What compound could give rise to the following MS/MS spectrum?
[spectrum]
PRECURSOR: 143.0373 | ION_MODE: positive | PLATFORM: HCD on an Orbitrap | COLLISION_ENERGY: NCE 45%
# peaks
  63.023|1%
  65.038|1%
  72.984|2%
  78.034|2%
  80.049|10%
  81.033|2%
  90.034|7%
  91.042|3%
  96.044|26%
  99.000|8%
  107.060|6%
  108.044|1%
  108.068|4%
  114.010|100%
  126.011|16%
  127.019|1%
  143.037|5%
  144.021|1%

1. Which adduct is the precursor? [M+H]+
2. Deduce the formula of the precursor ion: C6H8ClN2+
3. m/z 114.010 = C5H5ClN+
4. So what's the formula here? C6H7ClN2
5. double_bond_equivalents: 4
6. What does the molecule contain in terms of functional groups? primary amine, pyridine, aryl chloride
7. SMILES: NCc1ccnc(Cl)c1
